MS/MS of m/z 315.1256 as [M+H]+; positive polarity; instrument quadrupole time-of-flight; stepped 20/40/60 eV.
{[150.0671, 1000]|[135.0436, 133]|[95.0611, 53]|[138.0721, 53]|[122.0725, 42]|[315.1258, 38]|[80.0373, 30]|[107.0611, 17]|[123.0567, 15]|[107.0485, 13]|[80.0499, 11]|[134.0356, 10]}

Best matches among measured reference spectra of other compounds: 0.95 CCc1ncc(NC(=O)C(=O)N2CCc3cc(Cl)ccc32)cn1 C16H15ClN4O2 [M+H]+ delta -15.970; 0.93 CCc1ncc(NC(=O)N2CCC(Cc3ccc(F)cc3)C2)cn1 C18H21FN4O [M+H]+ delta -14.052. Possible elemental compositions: C16H15FN4O2 (+1.3 ppm), C16H23FOS2 (+2.8 ppm), C16H24ClO2P (-6.1 ppm), C9H12F2N10O (+6.2 ppm), C18H18O5 (+9.2 ppm); 47 CHNOPSFCl formulas within 10 ppm. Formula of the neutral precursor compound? C16H15FN4O2. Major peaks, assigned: 138.0721 C8H9FN+. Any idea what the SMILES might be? CCc1ncc(NC(=O)C(=O)N2CCc3cccc(F)c32)cn1.
